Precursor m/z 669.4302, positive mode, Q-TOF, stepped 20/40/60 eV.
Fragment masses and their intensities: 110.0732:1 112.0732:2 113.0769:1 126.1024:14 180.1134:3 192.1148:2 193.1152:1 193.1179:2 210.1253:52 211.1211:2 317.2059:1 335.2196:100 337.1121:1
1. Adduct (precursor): [2M+H]+
2. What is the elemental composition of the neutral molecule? C16H26N6O2
3. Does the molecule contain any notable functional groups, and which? alcohol; tertiary amine; piperidine
4. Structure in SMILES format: Cc1noc(CC2(O)CCCN(Cc3nnc(C(C)C)n3C)C2)n1
